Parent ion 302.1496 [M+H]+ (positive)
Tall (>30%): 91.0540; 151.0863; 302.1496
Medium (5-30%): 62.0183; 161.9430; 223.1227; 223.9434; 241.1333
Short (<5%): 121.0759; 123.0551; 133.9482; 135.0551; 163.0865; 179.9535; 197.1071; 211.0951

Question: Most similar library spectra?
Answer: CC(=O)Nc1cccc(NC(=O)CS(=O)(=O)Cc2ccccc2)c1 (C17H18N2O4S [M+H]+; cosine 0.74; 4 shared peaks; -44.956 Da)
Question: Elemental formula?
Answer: C16H19N3O3
Question: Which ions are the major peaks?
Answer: 151.0863 C8H11N2O+, 123.0551 C6H7N2O+, 91.0540 C7H7+
Question: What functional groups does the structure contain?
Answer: amide; benzene ring; pyrazole
Question: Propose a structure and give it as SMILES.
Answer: Cn1cc(C2CCOC2C(=O)NOCc2ccccc2)cn1
Question: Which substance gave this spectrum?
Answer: rac-(2R,3R)-N-(benzyloxy)-3-(1-methyl-1H-pyrazol-4-yl)oxolane-2-carboxamide
Question: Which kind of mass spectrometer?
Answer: Orbitrap ID-X
Question: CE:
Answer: 20% (normalized)
